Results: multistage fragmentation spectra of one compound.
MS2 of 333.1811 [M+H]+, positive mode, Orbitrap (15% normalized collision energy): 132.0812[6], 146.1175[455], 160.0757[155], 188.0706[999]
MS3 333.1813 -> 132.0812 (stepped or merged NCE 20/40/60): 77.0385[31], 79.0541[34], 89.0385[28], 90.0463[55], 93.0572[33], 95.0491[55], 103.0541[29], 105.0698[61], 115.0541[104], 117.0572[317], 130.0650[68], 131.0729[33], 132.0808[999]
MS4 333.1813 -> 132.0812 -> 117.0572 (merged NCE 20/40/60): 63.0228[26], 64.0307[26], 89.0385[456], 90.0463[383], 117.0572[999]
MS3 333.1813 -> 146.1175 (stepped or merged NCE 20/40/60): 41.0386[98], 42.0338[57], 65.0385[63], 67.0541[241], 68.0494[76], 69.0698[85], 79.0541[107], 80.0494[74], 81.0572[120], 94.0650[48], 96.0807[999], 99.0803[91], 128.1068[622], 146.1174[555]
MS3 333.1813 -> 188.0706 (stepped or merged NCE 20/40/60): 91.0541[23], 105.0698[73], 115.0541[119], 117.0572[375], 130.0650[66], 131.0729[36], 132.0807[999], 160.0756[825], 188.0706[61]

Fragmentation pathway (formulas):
C18H25N2O4+ -(C9H15NO4)-> C9H10N+ -(CH3)-> C8H7N+
C18H25N2O4+ -(C11H9NO2)-> C7H16NO2+
C18H25N2O4+ -(C7H15NO2)-> C11H10NO2+
formula: C18H24N2O4
smiles: COCC1(O)CCN(C(=O)CN2C(=O)CCc3ccccc32)CC1
